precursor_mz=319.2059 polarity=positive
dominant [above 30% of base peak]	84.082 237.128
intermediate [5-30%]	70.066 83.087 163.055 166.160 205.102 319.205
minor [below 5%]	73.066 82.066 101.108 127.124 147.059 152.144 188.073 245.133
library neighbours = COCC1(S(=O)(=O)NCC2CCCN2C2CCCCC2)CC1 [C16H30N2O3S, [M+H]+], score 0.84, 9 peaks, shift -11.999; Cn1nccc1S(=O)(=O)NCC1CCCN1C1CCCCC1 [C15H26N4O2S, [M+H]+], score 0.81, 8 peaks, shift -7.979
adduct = [M+H]+
candidate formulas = C23H26O (+0.8 ppm), C10H25F3N6O2 (-1.5 ppm), C15H30N2O3S (+2.9 ppm), C16H23FN6 (+5.7 ppm), C20H30OS (-9.8 ppm); 16 CHNOPSFCl formulas within 10 ppm
formula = C15H30N2O3S
diagnostic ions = 70.066 = pyrrolinium (proline/pyrrolidine immonium)
smiles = COC(C)CS(=O)(=O)NCC1CCCN1C1CCCCC1
name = N-[(1-cyclohexylpyrrolidin-2-yl)methyl]-2-methoxypropane-1-sulfonamide
instrument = Bruker timsTOF Pro 2
collision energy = 40 eV
ccs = 173.8
